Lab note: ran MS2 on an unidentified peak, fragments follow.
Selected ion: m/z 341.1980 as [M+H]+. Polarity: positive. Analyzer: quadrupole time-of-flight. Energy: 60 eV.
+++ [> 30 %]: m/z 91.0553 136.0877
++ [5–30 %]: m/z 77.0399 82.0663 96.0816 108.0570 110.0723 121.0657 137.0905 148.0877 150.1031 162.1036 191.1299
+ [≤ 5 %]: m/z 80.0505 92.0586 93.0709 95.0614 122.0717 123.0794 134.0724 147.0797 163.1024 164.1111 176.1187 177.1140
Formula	C19H24N4O2
Smiles	Cc1cccc(OCC(=O)N2CCC(c3n[nH]c(C4CC4)n3)CC2)c1
